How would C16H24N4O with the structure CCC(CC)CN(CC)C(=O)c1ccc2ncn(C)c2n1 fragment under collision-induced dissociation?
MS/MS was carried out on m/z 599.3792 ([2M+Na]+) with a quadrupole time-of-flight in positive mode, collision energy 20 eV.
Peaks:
MEDIUM [5 to 30%]:
191.0458 173.0358
LARGE [over 30%]:
311.1849 [C16H24N4NaO+]
